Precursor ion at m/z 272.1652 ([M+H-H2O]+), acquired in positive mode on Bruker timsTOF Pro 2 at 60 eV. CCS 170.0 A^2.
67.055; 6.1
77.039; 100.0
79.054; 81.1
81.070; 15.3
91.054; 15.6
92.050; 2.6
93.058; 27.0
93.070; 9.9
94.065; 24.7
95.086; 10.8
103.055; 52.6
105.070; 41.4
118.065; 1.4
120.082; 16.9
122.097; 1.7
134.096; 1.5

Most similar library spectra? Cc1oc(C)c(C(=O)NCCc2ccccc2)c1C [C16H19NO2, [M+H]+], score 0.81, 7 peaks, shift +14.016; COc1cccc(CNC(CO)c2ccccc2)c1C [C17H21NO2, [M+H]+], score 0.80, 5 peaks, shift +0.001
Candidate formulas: C17H23NO3 (+2.4 ppm), C15H25F2NS (+3.2 ppm), C12H24ClN5O (+5.4 ppm), C11H24N5O2P (+6.0 ppm), C10H20FN7O2 (+7.7 ppm); 11 CHNOPSFCl formulas within 10 ppm
MolecularFormula: C17H23NO3
Any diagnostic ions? 91.054 = benzyl/tropylium; 77.039 = phenyl
Translate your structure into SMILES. CCc1cccc(NC(=O)CC2(C(=O)O)CCCCC2)c1
